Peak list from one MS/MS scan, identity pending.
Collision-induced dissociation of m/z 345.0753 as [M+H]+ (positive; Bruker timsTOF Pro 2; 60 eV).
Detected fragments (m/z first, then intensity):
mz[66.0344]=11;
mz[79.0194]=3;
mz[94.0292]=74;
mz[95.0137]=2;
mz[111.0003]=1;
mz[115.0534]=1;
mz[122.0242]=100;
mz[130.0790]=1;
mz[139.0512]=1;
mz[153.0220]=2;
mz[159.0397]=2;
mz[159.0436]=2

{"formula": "C16H13ClN4O3", "groups": "amide; phenol; benzene ring; pyridine; aryl chloride", "smiles": "n1cc(C(=O)NCCc2nc(-c3cccc(Cl)c3)no2)ccc1O"}
